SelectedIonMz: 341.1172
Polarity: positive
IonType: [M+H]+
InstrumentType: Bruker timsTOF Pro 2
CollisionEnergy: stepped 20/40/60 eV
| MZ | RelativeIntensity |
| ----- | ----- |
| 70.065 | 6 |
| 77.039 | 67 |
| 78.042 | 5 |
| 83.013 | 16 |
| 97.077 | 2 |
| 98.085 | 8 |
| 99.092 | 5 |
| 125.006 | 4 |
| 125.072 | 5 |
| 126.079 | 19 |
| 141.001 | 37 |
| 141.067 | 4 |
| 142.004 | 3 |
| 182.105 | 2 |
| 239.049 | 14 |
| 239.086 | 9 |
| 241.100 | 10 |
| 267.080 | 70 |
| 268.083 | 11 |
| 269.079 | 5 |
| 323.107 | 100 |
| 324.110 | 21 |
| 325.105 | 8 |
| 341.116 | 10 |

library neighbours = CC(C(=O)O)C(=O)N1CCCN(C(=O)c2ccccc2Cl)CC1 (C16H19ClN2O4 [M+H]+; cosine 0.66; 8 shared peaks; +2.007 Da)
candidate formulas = C15H17F5O3 (+0.4 ppm), C15H20N2O5S (+1.9 ppm), C16H21O6P (+6.9 ppm), C12H22Cl2N4O3 (+8.9 ppm); 83 CHNOPSFCl formulas within 10 ppm
formula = C15H20N2O5S
rdbe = 7
name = 3-[4-(benzenesulfonyl)-1,4-diazepan-1-yl]-2-methyl-3-oxopropanoic acid
smiles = CC(C(=O)O)C(=O)N1CCCN(S(=O)(=O)c2ccccc2)CC1
